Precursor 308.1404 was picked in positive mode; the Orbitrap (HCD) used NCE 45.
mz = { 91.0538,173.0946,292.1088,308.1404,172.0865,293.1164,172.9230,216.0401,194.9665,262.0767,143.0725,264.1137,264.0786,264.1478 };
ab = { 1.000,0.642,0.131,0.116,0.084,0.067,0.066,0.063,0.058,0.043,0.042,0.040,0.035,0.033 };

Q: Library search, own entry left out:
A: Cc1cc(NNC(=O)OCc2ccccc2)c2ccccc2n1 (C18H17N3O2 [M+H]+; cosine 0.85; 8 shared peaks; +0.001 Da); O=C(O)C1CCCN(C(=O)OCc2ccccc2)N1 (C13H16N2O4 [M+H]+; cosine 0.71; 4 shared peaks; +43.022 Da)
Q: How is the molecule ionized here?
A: [M+H]+
Q: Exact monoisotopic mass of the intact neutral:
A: 307.1321
Q: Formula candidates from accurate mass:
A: C11H17N9S (+1.2 ppm), C9H19FN7O2P (+3.0 ppm), C18H17N3O2 (+3.4 ppm); 18 CHNOPSFCl formulas within 5 ppm
Q: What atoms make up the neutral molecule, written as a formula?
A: C18H17N3O2
Q: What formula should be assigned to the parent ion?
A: C18H18N3O2+
Q: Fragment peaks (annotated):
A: 293.1164 C17H15N3O2+, 292.1088 C17H14N3O2+, 173.0946 C10H11N3+, 172.0865 C10H10N3+, 91.0538 C7H7+
Q: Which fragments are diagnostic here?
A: 91.0538 = benzyl/tropylium
Q: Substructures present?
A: phenol, methoxy, aniline nitrogen, benzene ring, pyrazole
Q: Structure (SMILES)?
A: Cc1cc2n(n1)C(c1ccc(O)cc1OC)Nc1ccccc1-2
